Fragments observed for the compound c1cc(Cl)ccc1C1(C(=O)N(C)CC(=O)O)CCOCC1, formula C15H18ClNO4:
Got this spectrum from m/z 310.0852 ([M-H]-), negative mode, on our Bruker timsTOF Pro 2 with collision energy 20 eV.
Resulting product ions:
110.9998 2 C6H4Cl-
127.0756 2 C7H11O2-
154.0424 3 C8H9ClN-
179.0634 19 C11H12Cl-
180.0221 45 C9H7ClNO-
195.0585 9 C11H12ClO-
209.0738 53 C12H14ClO-
230.1186 3 C14H16NO2-
236.0843 4 C13H15ClNO-
251.0718 37 C13H14ClNO2-
266.0950 52 C14H17ClNO2-
310.0851 100 C15H17ClNO4-
